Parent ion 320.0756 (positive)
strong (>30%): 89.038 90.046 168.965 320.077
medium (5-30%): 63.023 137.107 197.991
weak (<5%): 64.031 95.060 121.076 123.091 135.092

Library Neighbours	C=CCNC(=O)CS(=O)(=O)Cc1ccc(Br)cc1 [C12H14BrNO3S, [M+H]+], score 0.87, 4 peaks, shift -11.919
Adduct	[M+H]+
Formula	C15H18BrN3
Smiles	Cc1cnn(CC2CN(Cc3cccc(Br)c3)C2)c1
Instrument	Orbitrap ID-X, MSn scans merged into one pseudo-MS2
Collision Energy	NCE 20/40/45/60 merged
